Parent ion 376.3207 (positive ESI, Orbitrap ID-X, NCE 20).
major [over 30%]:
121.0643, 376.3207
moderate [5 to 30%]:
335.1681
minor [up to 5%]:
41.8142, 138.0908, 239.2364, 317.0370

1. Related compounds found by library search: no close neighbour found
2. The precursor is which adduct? [M+H]+
3. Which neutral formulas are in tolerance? C24H41NO2 (-0.8 ppm), C19H42ClN5 (+1.5 ppm), C17H41N7S (-2.6 ppm); 5 CHNOPSFCl formulas within 5 ppm
4. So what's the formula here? C24H41NO2
5. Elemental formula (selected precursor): C24H42NO2+
6. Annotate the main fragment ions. 239.2364 C16H31O+, 121.0643 C8H9O+
7. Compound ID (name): N-(3-Methoxybenzyl)palmitamide
8. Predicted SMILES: CCCCCCCCCCCCCCCC(=O)NCc1cccc(OC)c1
